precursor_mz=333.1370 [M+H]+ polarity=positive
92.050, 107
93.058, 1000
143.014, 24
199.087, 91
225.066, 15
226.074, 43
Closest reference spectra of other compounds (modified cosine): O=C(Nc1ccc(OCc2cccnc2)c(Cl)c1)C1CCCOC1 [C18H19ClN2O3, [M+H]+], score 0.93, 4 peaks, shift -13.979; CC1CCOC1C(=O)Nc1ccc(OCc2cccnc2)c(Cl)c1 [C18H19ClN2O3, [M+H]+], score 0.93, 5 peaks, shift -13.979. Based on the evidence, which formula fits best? C18H21ClN2O2. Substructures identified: amide, benzene ring, pyridine, aryl chloride. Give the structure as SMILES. CC(C)(C)CC(=O)Nc1ccc(OCc2cccnc2)c(Cl)c1. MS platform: Bruker timsTOF Pro 2. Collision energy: 40 eV. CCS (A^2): 174.8.
